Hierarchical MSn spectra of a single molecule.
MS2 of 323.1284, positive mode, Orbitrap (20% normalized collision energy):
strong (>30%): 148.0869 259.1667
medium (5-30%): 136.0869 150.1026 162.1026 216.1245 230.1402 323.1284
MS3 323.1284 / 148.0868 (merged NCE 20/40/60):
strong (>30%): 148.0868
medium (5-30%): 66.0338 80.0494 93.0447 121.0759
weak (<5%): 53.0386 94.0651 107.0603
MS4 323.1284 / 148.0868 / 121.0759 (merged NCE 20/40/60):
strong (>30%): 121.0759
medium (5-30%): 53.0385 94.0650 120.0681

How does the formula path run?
C13H19N6O2S+, minus C5H9N3O2S gives C8H10N3+, minus CHN gives C7H9N2+
1. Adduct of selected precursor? [M+H]+
2. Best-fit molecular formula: C13H18N6O2S
3. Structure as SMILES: O=S(=O)(c1nccn1C)N(C)C1CN(c2ccc(C)nn2)C1
4. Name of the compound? N,1-dimethyl-N-[1-(6-methylpyridazin-3-yl)azetidin-3-yl]-1H-imidazole-2-sulfonamide
